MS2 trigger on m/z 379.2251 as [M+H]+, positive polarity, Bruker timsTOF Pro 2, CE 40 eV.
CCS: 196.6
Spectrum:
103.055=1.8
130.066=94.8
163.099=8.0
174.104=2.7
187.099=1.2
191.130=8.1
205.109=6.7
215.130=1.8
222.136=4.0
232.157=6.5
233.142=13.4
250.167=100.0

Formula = C21H26N6O
Groups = amide; secondary amine; benzene ring; indole; pyrrolidine; pyrimidine
Smiles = CNC(=O)c1nc(C)c(C)c(N2CCC(NCc3ccc4[nH]ccc4c3)C2)n1
